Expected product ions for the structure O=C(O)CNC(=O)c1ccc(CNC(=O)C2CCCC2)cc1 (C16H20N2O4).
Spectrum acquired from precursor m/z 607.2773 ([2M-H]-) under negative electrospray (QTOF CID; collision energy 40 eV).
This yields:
peaks = [(202.1238,8,"C13H16NO-"),(202.1301,3),(259.1468,42,"C15H19N2O2-"),(303.1352,100,"C16H19N2O4-")]
